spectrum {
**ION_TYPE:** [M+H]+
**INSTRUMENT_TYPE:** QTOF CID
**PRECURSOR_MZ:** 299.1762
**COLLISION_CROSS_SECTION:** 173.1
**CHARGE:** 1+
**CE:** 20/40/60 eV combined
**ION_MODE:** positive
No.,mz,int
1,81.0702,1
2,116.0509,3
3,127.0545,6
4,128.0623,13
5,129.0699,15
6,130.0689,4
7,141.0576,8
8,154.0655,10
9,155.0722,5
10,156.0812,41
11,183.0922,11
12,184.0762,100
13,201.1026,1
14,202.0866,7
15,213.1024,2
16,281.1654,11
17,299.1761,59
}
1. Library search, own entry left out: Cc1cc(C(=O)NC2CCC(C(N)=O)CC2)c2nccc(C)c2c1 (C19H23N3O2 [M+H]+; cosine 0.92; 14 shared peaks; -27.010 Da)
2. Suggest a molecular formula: C18H22N2O2
3. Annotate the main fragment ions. 281.1654 C18H21N2O+; 184.0762 C12H10NO+; 183.0922 C12H11N2+; 156.0812 C11H10N+; 155.0722 C11H9N+; 154.0655 C11H8N+; 141.0576 C10H7N+; 127.0545 C10H7+
4. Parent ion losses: H2O (water) to 281.1654
5. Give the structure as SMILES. Cc1cc(C(=O)NCC2CCCC2O)c2nccc(C)c2c1
